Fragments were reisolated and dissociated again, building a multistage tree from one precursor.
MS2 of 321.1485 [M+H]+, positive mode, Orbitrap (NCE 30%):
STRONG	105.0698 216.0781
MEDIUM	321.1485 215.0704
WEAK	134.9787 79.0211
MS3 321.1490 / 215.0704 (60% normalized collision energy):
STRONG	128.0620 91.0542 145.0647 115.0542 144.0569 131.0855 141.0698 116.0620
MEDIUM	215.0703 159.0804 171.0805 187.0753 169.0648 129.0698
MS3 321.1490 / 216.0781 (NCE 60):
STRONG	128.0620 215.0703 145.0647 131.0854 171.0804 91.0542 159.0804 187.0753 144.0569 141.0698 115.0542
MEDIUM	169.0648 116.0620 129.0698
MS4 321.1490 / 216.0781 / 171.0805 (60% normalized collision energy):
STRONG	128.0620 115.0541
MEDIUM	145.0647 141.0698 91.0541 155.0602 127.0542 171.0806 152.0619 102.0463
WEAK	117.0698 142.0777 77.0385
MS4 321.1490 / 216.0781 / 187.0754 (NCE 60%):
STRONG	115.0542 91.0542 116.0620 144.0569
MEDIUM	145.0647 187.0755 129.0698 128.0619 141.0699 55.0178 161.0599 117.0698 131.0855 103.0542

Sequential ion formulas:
C21H21O3+, minus C8H10 gives C13H11O3+
C21H21O3+, minus C8H9 gives C13H12O3+, minus CHO2 gives C12H11O+
C21H21O3+, minus C8H9 gives C13H12O3+, minus CHO gives C12H11O2+
formula: C21H20O3
smiles: Cc1cccc(COc2cc(C)cc3oc(=O)c4c(c23)CCC4)c1
